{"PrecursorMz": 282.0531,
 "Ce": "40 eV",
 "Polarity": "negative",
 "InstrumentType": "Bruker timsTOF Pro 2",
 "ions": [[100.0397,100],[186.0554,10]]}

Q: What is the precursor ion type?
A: [M-H]-
Q: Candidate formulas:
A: C12H14NO5P (-2.1 ppm), C13H14ClNO4 (-2.7 ppm), C12H6FN7O (-5.0 ppm), C11H13ClF3NO2 (+6.0 ppm), C8H18N3O2PS2 (+9.1 ppm); 38 CHNOPSFCl formulas within 10 ppm
Q: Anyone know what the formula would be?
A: C13H14ClNO4
Q: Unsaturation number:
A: 7
Q: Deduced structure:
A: COc1ccc(CC(=O)NC2(C(=O)O)CC2)c(Cl)c1
